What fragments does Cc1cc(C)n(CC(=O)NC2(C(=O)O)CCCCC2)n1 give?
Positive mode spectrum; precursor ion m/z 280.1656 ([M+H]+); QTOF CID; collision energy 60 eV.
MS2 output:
#Ion m/z	rel. int.
109.077	100
79.055	16
81.070	15
82.065	9
80.050	8
77.039	6
68.050	3
97.077	3
98.097	3
110.097	2
CCS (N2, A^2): 166.1
